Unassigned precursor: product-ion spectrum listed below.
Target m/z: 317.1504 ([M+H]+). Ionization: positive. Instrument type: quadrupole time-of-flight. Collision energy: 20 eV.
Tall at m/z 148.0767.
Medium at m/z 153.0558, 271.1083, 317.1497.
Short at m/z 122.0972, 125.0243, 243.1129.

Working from [M+H]+: M = 317.1504 - 1.0073 = 316.1431 Da.
How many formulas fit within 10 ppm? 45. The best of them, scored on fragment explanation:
C17H20N2O4 +2.6 ppm, 100%
C12H21ClN6O2 +5.3 ppm, 100%
C11H21N6O3P +5.8 ppm, 100%
C10H17FN8O3 +7.5 ppm, 100%
Result: C17H20N2O4 (+2.6 ppm, RDBE 9). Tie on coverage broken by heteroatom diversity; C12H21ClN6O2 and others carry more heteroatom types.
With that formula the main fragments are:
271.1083 C15H15N2O3+, loss of ethanol (C2H6O)
153.0558 C8H9O3+, loss of C9H12N2O
148.0767 C9H10NO+, loss of C8H11NO3
125.0243 C6H5O3+, loss of C11H16N2O
122.0972 C8H12N+, loss of C9H9NO4
Likely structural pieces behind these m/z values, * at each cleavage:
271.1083 *C(=O)c1ccc(CNC(=O)c2ccc(N(C)C)cc2)o1
153.0558 *Cc1ccc(C(=O)OCC)o1
148.0767 *C(=O)c1ccc(N(C)C)cc1
122.0972 *c1ccc(N(C)C)cc1
Spectrum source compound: CCOC(=O)c1ccc(CNC(=O)c2ccc(N(C)C)cc2)o1, C17H20N2O4.
